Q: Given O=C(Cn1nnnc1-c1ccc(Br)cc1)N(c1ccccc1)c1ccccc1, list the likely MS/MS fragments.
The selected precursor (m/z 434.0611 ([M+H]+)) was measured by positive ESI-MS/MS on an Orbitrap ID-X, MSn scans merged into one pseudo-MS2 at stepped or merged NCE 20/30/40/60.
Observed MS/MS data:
77.038 / 0.05
79.054 / 0.08
89.038 / 0.04
95.049 / 0.04
104.049 / 0.08
132.044 / 0.07
139.054 / 0.16
140.049 / 0.05
152.062 / 0.05
166.065 / 0.08
167.073 / 0.34
168.081 / 0.11
180.081 / 0.29
182.096 / 0.42
210.091 / 1.00
434.062 / 0.10
